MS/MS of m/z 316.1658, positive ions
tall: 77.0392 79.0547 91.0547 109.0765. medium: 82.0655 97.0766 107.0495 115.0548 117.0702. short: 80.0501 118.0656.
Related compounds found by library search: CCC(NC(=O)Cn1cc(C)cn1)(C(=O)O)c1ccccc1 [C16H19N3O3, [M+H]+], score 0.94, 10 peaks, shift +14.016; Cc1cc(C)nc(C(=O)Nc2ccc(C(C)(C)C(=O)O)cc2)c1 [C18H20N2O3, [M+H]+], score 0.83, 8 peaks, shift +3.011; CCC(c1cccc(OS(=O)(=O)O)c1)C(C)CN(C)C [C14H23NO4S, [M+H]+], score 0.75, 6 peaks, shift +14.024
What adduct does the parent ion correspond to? [M+H]+
Possible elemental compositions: C17H21N3O3 (+0.7 ppm), C8H26N7O2PS (-6.7 ppm), C15H18FN7 (-7.1 ppm); 35 CHNOPSFCl formulas within 10 ppm
Proposed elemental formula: C17H21N3O3
Label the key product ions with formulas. 109.0765 C6H9N2+; 91.0547 C7H7+; 79.0547 C6H7+
Substructure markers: 91.0547 = benzyl/tropylium; 77.0392 = phenyl
List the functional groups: carboxylic acid, amide, benzene ring, pyrazole
Molecular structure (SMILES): Cc1cc(C)n(CC(=O)NC(c2ccccc2)C(C)C(=O)O)n1
Exam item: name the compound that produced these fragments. 3-[2-(3,5-dimethyl-1H-pyrazol-1-yl)acetamido]-2-methyl-3-phenylpropanoic acid
Which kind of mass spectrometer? Bruker timsTOF Pro 2
Energy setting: 60 eV
CCS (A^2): 178.8
